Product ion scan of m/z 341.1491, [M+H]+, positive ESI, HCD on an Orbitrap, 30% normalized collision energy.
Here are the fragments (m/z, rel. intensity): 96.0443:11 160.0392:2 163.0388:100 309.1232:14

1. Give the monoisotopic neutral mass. 340.1423
2. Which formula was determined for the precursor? C19H21N2O4+
3. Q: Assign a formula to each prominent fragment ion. 309.1232 C18H17N2O3+, 163.0388 C9H7O3+, 96.0443 C5H6NO+
4. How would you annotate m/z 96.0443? C5H6NO+
5. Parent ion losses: CH4O (methanol) to 309.1232
6. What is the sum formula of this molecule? C19H20N2O4
7. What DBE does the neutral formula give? 11
8. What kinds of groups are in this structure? ester, amide, methoxy, benzene ring, pyridine, piperidine
9. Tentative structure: COC(=O)c1ccccc1C(=O)N1CCC(Oc2cccnc2)CC1
